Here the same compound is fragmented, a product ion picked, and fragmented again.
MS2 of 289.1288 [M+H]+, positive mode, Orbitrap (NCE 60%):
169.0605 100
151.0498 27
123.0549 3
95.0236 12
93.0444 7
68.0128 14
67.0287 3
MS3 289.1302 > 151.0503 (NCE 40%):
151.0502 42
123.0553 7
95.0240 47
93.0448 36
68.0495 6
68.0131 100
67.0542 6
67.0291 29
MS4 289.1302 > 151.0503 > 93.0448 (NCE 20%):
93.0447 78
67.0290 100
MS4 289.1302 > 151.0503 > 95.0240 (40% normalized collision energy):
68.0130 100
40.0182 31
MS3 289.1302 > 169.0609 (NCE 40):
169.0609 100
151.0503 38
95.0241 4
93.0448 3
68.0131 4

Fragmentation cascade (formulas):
C14H17N4O3+ -(C7H10N2O)-> C7H7N2O2+ -(C2H2O2)-> C5H5N2+
C14H17N4O3+ -(C7H10N2O)-> C7H7N2O2+ -(C3H4O)-> C4H3N2O+
- State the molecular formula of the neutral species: C14H16N4O3
- Substance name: N-(2-methoxypyridin-3-yl)-N-methyl-5H,6H,7H-pyrazolo[3,2-b][1,3]oxazine-2-carboxamide
- SMILES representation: COc1ncccc1N(C)C(=O)c1cc2n(n1)CCCO2
